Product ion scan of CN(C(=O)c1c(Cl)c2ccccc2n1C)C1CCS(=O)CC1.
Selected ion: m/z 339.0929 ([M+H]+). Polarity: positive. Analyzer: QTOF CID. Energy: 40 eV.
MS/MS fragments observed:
99.0263 <0.034> <C5H7S+> | 117.0373 <0.186> <C5H9OS+> | 123.0002 <0.201> | 164.0269 <0.269> <C9H7ClN+> | 192.0220 <1.000> <C10H7ClNO+>
CCS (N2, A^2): 175.2
